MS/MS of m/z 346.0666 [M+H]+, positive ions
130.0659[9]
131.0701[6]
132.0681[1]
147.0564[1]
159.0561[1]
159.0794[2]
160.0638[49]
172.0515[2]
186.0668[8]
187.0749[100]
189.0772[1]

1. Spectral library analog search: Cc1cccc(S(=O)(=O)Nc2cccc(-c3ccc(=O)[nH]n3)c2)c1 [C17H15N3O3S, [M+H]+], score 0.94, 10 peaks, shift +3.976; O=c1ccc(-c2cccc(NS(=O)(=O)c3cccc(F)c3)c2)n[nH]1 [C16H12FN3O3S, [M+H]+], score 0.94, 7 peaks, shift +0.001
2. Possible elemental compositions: C16H12FN3O3S (+2.8 ppm), C14H14F3N3S2 (+3.5 ppm), C13H16ClF4NOS (+4.6 ppm), C9H16ClN3O9 (+5.3 ppm), C15H11F4NO4 (-9.0 ppm); 107 CHNOPSFCl formulas within 10 ppm
3. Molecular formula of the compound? C16H12FN3O3S
4. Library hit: 4-fluoro-N-[3-(6-oxo-1,6-dihydropyridazin-3-yl)phenyl]benzene-1-sulfonamide
5. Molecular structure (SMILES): O=c1ccc(-c2cccc(NS(=O)(=O)c3ccc(F)cc3)c2)n[nH]1
6. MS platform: Bruker timsTOF Pro 2
7. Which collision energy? 40 eV
8. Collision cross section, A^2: 181.0
